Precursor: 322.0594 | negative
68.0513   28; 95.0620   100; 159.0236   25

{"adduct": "[M-H]-", "candidate_formulas": "C10H12F3N5O2S (+0.9 ppm), C11H13F3N3O3P (+6.2 ppm), C12H19ClNO5P (-7.0 ppm); 75 CHNOPSFCl formulas within 10 ppm", "formula": "C10H12F3N5O2S", "precursor_ion": "C10H11F3N5O2S-", "fragments": "159.0236 C5H7N2O2S-; 95.0620 C5H7N2-", "smiles": "n1(C)ncc(C)c1S(=O)(=O)Nc1cnn(CC(F)(F)F)c1", "instrument": "Bruker timsTOF Pro 2", "collision_energy": "60 eV", "ccs": "162.5"}
